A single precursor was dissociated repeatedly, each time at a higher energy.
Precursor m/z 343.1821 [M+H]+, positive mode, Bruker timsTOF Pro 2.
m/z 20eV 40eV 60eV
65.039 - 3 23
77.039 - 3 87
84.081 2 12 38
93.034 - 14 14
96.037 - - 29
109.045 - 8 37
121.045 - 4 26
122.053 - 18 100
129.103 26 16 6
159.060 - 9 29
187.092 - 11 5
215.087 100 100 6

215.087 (C14H12FO+) dominates at low energy and 122.053 (C8H7F+) at high energy.
fragments	215.087 C14H12FO+, 187.092 C13H12F+, 159.060 C11H8F+, 129.103 C6H13N2O+, 122.053 C8H7F+, 121.045 C8H6F+, 109.045 C7H6F+, 96.037 C6H5F+
formula	C20H23FN2O2
smiles	CC(NC1CCCN(C)C1=O)c1ccc(Oc2ccccc2)c(F)c1
